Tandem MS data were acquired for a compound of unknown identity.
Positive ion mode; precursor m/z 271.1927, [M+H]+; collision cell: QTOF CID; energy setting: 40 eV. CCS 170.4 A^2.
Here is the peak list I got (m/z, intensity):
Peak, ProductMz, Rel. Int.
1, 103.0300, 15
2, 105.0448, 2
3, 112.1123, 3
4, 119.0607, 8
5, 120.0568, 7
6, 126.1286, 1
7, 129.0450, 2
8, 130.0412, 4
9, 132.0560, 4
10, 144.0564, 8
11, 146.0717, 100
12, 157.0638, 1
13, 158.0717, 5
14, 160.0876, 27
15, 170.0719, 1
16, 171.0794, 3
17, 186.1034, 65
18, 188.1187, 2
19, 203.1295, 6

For [M+H]+ the neutral molecule weighs 271.1927 - 1.0073 = 270.1854.
At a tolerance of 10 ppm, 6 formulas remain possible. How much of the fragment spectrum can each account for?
C13H23FN4O -0.6 ppm, 5%
C15H27ClN2 -3.2 ppm, 1%
C16H22N4 +3.6 ppm, 96%
C13H26N4S -8.9 ppm, 1%
Formula C16H22N4 matches the most product ion signal (+3.6 ppm, 8 rings plus double bonds).
Consistent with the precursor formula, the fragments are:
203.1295 C11H15N4+, loss of C5H8
186.1034 C11H12N3+, loss of C5H11N
160.0876 C9H10N3+, loss of C7H13N
158.0717 C9H8N3+, loss of C7H15N
146.0717 C8H8N3+, loss of C8H15N
144.0564 C8H6N3+, loss of C8H17N
120.0568 C6H6N3+, loss of C10H17N
119.0607 C7H7N2+, loss of C9H16N2
103.0300 C6H3N2+, loss of C10H20N2
Cleavage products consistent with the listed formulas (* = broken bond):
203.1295 *N1CCN(c2ccc(C#N)cn2)CC1C
186.1034 *CCN(CC(*)C)c1ccc(C#N)cn1
120.0568 *N(*)c1ccc(C#N)cn1
103.0300 *c1ccc(C#N)cn1
On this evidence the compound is 6-(4-cyclopentyl-3-methylpiperazin-1-yl)pyridine-3-carbonitrile (C16H22N4), SMILES CC1CN(c2ccc(C#N)cn2)CCN1C1CCCC1.
